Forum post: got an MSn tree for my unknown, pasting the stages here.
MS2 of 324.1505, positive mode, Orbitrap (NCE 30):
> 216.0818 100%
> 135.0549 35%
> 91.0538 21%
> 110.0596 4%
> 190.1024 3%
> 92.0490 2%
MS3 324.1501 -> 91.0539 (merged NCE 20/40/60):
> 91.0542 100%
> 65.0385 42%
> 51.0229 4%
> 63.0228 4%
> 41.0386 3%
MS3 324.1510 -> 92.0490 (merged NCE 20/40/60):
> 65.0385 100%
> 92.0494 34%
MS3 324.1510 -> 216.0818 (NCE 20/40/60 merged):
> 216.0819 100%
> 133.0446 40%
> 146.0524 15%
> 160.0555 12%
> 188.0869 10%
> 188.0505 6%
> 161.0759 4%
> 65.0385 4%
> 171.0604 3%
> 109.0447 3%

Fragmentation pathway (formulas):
C19H19FN3O+ -(C13H13FN2O)-> C6H6N+
C19H19FN3O+ -(C6H8N2)-> C13H11FNO+
1. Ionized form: [M+H]+
2. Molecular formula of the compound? C19H18FN3O
3. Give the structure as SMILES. CCn1cc(-c2ccc(F)cc2)cc1C(=O)NCc1ccccn1
4. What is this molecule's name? 1-ETHYL-4-(4-FLUOROPHENYL)-N-[(PYRIDIN-2-YL)METHYL]-1H-PYRROLE-2-CARBOXAMIDE
